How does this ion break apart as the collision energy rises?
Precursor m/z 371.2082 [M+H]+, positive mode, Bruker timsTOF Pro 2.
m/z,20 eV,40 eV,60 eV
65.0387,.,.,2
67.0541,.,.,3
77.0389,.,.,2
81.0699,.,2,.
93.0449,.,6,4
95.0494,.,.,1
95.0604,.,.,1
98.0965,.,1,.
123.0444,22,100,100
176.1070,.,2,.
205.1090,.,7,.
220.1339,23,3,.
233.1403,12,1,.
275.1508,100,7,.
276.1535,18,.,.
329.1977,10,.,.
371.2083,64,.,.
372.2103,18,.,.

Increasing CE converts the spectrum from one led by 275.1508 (C14H19N4O2+) to one led by 123.0444 (C7H7O2+).
Key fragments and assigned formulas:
275.1508 C14H19N4O2+, 233.1403 C12H17N4O+, 220.1339 C13H18NO2+, 123.0444 C7H7O2+
Neutral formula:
C20H26N4O3
Propose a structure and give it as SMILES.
CC(=O)N(Cc1cncnc1)C1CCCN(C(=O)c2oc(C)cc2C)CC1
